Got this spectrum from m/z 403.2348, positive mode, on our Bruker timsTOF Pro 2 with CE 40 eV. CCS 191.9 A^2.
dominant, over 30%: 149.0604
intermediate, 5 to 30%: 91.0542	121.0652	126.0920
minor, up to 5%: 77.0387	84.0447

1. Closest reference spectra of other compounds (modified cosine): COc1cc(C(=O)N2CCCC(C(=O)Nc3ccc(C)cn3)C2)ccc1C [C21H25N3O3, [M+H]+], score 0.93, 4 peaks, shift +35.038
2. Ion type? [M+H]+
3. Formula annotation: C21H30N4O4
4. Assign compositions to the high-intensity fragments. 149.0604 C9H9O2+, 126.0920 C7H12NO+, 121.0652 C8H9O+, 91.0542 C7H7+
5. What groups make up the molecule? amide; lactam; methoxy; urea; benzene ring; piperazine
6. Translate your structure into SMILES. CCCN1CC(NC(=O)N2CCN(C(=O)c3ccc(C)c(OC)c3)CC2)CC1=O
